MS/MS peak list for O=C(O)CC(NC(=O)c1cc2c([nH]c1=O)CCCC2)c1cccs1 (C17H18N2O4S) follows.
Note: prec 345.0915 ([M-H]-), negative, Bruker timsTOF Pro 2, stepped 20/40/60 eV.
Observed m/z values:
| m/z | rel. int. | ion |
|---|---|---|
| 109.0115 | 26 | C6H5S- |
| 120.0454 | 33 | C7H6NO- |
| 146.0611 | 92 | C9H8NO- |
| 148.0770 | 141 | C9H10NO- |
| 153.0022 | 39 | C7H5O2S- |
| 173.0724 | 219 | C10H9N2O- |
| 191.0830 | 999 | C10H11N2O2- |
| 301.1020 | 32 | C16H17N2O2S- |
| 345.0922 | 438 | C17H17N2O4S- |
